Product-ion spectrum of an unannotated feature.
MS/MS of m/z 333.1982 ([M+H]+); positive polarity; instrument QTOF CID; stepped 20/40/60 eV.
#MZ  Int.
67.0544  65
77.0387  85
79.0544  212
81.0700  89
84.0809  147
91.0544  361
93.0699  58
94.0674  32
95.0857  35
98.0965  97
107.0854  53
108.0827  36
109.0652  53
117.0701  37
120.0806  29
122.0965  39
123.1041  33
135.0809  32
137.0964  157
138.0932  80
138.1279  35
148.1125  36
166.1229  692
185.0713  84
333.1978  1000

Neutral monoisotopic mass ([M+H]+): 333.1982 - 1.0073 = 332.1909 Da
Against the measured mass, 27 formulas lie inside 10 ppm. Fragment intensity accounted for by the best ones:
C16H26F2N2O3 -0.7 ppm, 93%
C19H25FN2O2 +2.8 ppm, 97%
C19H28N2OS -3.9 ppm, 94%
C22H24N2O +6.2 ppm, 94%
Fragment-based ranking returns C19H25FN2O2; error = +2.8 ppm, RDBE = 8.
Fragments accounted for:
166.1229 C10H16NO+, loss of C9H10FNO
137.0964 C9H13O+, loss of C10H13FN2O
91.0544 C7H7+, loss of C12H19FN2O2; benzyl/tropylium
84.0809 C5H10N+, loss of C14H16FNO2
79.0544 C6H7+, loss of C13H19FN2O2
Fragment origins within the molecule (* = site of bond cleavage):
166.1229 *CNC1C2CCOC2C12CCC2
137.0964 *C1C2CCOC2C12CCC2
91.0544 *Cc1ccc(*)cc1
79.0544 *c1ccc(*)cc1
Final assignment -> 2-[(4-fluorophenyl)methyl]-3-({4-oxaspiro[bicyclo[3.2.0]heptane-6,1'-cyclobutan]-7-yl}amino)propanamide, C19H25FN2O2, NC(=O)C(CNC1C2CCOC2C12CCC2)Cc1ccc(F)cc1
